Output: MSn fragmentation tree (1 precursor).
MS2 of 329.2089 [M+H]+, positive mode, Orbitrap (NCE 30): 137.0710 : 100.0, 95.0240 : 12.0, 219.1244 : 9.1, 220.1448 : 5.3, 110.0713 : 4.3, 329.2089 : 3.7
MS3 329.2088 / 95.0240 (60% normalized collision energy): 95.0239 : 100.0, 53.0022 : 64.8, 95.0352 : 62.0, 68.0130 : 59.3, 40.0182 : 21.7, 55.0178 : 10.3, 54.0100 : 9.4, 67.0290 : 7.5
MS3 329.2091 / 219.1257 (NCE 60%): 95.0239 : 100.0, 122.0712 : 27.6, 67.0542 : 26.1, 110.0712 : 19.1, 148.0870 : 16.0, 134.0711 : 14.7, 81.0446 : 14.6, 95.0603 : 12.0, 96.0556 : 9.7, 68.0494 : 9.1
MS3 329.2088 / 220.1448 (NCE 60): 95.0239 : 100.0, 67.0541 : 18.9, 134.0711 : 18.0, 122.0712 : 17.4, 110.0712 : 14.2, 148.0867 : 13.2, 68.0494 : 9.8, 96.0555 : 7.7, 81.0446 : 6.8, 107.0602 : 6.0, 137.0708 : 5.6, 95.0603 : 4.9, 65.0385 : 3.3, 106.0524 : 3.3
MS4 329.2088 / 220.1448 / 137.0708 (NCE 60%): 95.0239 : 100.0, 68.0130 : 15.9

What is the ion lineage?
C17H25N6O+, minus C13H22N4 gives C4H3N2O+
C17H25N6O+, minus C6H10N2 gives C11H15N4O+
C17H25N6O+, minus C5H7N3 gives C12H18N3O+, minus C5H9N gives C7H9N2O+
{"formula": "C17H24N6O", "smiles": "CC(C)n1cc(C(=O)N2CCC(N(C)c3cccnn3)CC2)cn1"}
